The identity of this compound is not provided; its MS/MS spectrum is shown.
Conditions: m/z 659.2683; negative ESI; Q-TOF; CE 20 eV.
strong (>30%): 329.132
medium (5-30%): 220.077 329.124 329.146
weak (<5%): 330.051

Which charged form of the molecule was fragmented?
[2M-H]-
What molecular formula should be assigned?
C18H19FN2O3
Which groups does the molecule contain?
amide; phenol; benzene ring; pyridine; piperidine; aryl fluoride
Putative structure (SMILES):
Cc1cnccc1OC1CCN(C(=O)c2c(O)cccc2F)CC1
